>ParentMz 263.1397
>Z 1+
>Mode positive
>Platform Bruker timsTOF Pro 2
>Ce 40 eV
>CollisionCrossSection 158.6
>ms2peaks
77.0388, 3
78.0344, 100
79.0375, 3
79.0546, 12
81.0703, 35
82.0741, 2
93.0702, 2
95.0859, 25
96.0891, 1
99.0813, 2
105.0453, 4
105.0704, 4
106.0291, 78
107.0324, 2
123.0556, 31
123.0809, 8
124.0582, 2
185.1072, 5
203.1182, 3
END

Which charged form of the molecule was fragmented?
[M+H]+
Determine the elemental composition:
C14H18N2O3
Tentative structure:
O=C(O)CC1(NC(=O)c2ccccn2)CCCCC1
Any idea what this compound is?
2-[1-(pyridine-2-amido)cyclohexyl]acetic acid
